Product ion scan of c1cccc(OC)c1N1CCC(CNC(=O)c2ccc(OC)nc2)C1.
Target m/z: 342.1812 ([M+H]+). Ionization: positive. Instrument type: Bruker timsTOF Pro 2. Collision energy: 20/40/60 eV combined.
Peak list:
342.182 100
136.040 63
108.046 9
95.014 8
120.046 4
176.108 4
121.053 4
190.123 4
188.108 4
93.022 3
Ion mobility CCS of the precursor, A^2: 184.3
